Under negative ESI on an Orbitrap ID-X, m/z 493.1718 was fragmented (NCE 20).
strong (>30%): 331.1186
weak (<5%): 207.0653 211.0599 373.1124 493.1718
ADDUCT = [M-H]-
FORMULA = C24H30O11
FRAGMENTS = 373.1124 C16H21O10-, 331.1186 C18H19O6-
SMILES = C1(CO)OC(OC2OC=C(C(=O)OCCc3ccc(O)cc3)C3CC(=O)C(C)C23)C(O)C(O)C1O
NAME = Syringopicroside
MAIN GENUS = Syringa
